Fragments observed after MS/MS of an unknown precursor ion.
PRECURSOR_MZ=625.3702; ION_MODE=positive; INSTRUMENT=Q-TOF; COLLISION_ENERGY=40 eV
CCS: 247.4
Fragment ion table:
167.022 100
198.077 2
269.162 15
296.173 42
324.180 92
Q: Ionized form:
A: [2M+Na]+
Q: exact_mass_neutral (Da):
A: 301.1903
Q: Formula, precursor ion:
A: C32H46N10NaO2+
Q: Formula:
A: C16H23N5O
Q: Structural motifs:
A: amide, benzene ring
Q: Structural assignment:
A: c1ccc(C(=O)N(CC)CC(CC)CC)c(-n2cnnn2)c1
